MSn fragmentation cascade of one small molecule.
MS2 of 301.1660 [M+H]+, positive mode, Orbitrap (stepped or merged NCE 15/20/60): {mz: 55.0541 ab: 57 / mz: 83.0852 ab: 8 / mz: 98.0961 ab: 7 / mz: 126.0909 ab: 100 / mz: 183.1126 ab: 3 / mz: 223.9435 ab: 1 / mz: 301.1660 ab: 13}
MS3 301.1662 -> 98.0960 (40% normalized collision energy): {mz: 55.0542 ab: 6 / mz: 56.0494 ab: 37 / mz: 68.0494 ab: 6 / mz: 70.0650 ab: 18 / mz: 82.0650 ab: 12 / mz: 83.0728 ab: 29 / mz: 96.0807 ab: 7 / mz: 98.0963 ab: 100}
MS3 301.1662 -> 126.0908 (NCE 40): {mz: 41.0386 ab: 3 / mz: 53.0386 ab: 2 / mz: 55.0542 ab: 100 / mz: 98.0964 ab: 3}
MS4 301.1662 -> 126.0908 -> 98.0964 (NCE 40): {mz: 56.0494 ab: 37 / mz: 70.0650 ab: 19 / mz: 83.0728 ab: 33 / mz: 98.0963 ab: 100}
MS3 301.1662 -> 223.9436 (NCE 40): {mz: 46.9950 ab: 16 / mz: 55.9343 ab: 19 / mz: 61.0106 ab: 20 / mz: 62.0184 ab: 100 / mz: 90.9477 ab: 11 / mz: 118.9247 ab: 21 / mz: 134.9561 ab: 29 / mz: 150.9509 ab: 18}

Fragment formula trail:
C16H21N4O2+ -(C10H9N3O2)-> C6H12N+
C16H21N4O2+ -(C9H9N3O)-> C7H12NO+ -(CO)-> C6H12N+
Question: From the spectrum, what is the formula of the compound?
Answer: C16H20N4O2
Question: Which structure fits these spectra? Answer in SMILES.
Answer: O=C(NCc1nc(-c2ccccc2)no1)N1CCCCCC1
